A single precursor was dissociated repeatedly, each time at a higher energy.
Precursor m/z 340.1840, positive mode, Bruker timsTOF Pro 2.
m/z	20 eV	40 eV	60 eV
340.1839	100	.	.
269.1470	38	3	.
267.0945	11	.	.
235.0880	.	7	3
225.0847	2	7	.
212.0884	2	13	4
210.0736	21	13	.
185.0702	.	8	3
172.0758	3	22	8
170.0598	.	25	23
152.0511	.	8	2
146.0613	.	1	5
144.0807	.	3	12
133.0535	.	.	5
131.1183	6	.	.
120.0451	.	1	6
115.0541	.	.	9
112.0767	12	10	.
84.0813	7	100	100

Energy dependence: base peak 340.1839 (C17H24F2N3O2+) at low CE -> 84.0813 (C5H10N+) at high CE.
Q: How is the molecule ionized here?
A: [M+H]+
Q: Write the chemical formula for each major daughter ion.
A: 267.0945 C13H13F2N2O2+; 212.0884 C11H12F2NO+; 210.0736 C11H10F2NO+; 172.0758 C11H10NO+; 170.0598 C11H8NO+; 144.0807 C10H10N+; 112.0767 C6H10NO+; 84.0813 C5H10N+
Q: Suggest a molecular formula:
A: C17H23F2N3O2
Q: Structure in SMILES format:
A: CN(CC(=O)NC1CCN(c2ccccc2OC(F)F)C1)C1CC1
